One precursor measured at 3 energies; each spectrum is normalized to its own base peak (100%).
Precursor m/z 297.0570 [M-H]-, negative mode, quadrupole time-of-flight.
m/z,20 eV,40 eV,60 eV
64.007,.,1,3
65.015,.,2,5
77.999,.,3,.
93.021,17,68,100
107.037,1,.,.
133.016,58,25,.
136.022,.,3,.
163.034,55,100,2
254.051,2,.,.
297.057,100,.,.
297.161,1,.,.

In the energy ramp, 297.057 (C13H9N6OS-) starts as the base peak and 93.021 (C3HN4-) ends as it.
FRAGMENTS	163.034 C8H7N2S-; 133.016 C5HN4O-; 93.021 C3HN4-
FORMULA	C13H10N6OS
SMILES	Cc1cccc2sc(NC(=O)Cn3cnc(C#N)n3)nc12
